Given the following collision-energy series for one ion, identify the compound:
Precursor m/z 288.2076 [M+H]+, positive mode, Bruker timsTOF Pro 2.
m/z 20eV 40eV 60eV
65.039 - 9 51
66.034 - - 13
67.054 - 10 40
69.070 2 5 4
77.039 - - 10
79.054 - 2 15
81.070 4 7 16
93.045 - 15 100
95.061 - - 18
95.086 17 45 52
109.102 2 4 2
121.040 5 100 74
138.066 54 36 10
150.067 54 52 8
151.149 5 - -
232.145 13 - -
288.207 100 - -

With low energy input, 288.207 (C17H26N3O+) is the prominent product ion; with high energy input, 93.045 (C5H5N2+) is.
Q: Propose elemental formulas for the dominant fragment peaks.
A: 232.145 C13H18N3O+; 150.067 C7H8N3O+; 138.066 C6H8N3O+; 121.040 C6H5N2O+; 95.086 C7H11+; 95.061 C5H7N2+; 93.045 C5H5N2+; 81.070 C6H9+
Q: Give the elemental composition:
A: C17H25N3O
Q: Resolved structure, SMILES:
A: Cc1ccc(C(=O)N2CC3(CCCCC3)C2C(C)C)nn1
Q: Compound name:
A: 2-(6-methylpyridazine-3-carbonyl)-1-(propan-2-yl)-2-azaspiro[3.5]nonane
